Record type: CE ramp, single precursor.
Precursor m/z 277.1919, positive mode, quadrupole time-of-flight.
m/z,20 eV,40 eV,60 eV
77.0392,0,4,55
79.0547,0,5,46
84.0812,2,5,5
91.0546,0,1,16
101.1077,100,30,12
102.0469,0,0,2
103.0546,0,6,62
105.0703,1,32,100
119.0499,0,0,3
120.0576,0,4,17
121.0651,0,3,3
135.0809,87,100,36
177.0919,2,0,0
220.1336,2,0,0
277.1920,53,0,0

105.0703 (C8H9+) becomes the base peak at high energy, while 101.1077 (C5H13N2+) holds that role at low energy.
1. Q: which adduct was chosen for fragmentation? [M+H]+
2. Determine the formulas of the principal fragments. 135.0809 C9H11O+, 120.0576 C8H8O+, 105.0703 C8H9+, 103.0546 C8H7+, 101.1077 C5H13N2+, 91.0546 C7H7+, 79.0547 C6H7+, 77.0392 C6H5+
3. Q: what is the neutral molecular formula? C16H24N2O2
4. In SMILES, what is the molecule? COc1ccccc1C(C)CC(=O)N1CCNCC1C
5. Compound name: 3-(2-methoxyphenyl)-1-(2-methylpiperazin-1-yl)butan-1-one
